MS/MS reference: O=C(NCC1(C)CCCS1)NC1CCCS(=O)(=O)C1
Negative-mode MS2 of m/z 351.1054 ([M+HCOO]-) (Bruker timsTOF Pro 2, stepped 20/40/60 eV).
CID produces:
63.9635 2
78.9867 8
93.0018 7
93.0050 2
130.0699 13
148.0429 2
173.0756 24
305.1009 100
351.1061 29
